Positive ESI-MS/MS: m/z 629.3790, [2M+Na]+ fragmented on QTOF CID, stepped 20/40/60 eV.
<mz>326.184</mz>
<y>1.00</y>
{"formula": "C17H25N3O2"}
